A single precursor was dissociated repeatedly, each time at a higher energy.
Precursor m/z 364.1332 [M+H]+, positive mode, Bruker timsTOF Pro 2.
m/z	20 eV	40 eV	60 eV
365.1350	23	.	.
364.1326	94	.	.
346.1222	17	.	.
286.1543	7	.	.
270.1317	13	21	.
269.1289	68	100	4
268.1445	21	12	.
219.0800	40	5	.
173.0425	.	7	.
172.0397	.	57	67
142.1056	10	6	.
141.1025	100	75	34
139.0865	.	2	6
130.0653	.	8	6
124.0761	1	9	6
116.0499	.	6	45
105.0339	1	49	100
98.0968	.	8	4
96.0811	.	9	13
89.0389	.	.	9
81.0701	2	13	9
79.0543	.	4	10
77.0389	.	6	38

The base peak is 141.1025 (C7H13N2O+) when the collision energy is low and 105.0339 (C7H5O+) when it is high.
Question: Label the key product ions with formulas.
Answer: 346.1222 C17H20N3O3S+, 269.1289 C16H17N2O2+, 268.1445 C16H18N3O+, 219.0800 C8H15N2O3S+, 172.0397 C10H6NO2+, 141.1025 C7H13N2O+, 116.0499 C8H6N+, 105.0339 C7H5O+
Question: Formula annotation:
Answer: C17H21N3O4S
Question: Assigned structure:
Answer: CS(=O)(=O)NCC1CCCCN1C(=O)c1cc(-c2ccccc2)on1
